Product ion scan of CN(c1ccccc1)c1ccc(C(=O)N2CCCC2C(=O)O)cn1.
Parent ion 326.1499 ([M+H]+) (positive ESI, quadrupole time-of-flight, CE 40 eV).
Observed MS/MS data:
326.151 12 C18H20N3O3+
298.155 28 C17H20N3O2+
282.161 38 C17H20N3O+
229.098 22
213.101 100 C13H13N2O+
211.087 21 C13H11N2O+
197.071 68 C12H9N2O+
196.077 12 C13H10NO+
